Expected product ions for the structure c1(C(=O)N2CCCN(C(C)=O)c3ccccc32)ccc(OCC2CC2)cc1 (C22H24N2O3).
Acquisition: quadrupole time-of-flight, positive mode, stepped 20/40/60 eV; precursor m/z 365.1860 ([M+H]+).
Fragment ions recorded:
• 93.0342 ... 9
• 121.0291 ... 100
• 175.0764 ... 67
• 365.1865 ... 2
